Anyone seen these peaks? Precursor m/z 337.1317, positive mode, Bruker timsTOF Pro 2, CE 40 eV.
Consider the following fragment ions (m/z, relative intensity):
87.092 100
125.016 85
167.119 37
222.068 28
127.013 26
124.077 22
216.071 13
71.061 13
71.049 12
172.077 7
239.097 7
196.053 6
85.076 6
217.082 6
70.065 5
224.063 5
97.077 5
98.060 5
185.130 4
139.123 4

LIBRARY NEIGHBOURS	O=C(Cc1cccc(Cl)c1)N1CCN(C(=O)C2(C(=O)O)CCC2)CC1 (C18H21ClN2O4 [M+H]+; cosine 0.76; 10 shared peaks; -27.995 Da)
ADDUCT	[M+H]+
NEUTRAL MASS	336.1241
CANDIDATE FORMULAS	C10H20F4N4O2S (+0.3 ppm), C17H21ClN2O3 (+1.1 ppm), C11H21F4N2O3P (+5.4 ppm), C10H17F5N4O3 (+7.0 ppm), C10H15F3N8O2 (-7.7 ppm); 65 CHNOPSFCl formulas within 10 ppm
FORMULA	C17H21ClN2O3
FRAGMENTS	222.068 C12H13ClNO+; 167.119 C9H15N2O+; 125.016 C7H6Cl+; 124.077 C7H10NO+; 87.092 C4H11N2+
SMILES	O=C(Cc1ccc(Cl)cc1)N1CCN(C(=O)C2(O)CCC2)CC1
